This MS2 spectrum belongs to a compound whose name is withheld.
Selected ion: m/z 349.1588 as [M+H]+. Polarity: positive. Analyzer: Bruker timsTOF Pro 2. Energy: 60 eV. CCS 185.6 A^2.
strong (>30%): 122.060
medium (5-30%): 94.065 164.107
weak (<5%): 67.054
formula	C18H24N2O3S
smiles	Cc1cc(C(=O)NCCS(=O)(=O)c2ccccc2)c(C)n1C(C)C
